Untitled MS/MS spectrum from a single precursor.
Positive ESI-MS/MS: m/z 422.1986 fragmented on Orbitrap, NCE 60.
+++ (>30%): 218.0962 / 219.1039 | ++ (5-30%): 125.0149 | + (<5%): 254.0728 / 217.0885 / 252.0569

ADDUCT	[M+H]+
PRECURSOR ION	C25H29ClN3O+
FRAGMENTS	254.0728 C16H13ClN+, 219.1039 C16H13N+, 218.0962 C16H12N+, 217.0885 C16H11N+, 125.0149 C7H6Cl+
FORMULA	C25H28ClN3O
GROUPS	amide, tertiary amine, benzene ring, indole, piperidine, aryl chloride
NAME	1-({1-[(3-CHLOROPHENYL)METHYL]-1H-INDOL-2-YL}METHYL)-N-CYCLOPROPYLPIPERIDINE-4-CARBOXAMIDE
SMILES	O=C(NC1CC1)C1CCN(Cc2cc3ccccc3n2Cc2cccc(Cl)c2)CC1
